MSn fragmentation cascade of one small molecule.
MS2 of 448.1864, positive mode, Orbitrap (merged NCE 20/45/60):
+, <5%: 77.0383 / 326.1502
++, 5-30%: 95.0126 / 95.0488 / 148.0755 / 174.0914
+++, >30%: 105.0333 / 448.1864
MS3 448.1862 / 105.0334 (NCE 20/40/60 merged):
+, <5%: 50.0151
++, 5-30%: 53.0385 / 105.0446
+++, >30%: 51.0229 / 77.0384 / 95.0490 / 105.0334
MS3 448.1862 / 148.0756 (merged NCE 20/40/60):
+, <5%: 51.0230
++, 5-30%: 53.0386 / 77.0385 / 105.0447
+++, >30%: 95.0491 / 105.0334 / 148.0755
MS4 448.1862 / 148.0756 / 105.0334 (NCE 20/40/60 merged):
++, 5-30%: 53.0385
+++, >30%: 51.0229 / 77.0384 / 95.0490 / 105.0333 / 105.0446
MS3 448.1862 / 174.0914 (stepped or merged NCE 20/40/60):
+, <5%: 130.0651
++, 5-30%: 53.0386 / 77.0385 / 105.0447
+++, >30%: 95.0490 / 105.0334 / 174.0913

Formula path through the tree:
C25H26N3O5+, minus C18H21N3O4 gives C7H5O+
C25H26N3O5+, minus C16H16N2O4 gives C9H10NO+, minus C2H5N gives C7H5O+
C25H26N3O5+, minus C14H14N2O4 gives C11H12NO+
What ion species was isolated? [M+H]+. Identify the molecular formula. C25H25N3O5. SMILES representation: CCOC(=O)c1ccc(N2CCN(C(=O)c3ccccc3)CC2)c(NC(=O)c2ccco2)c1.
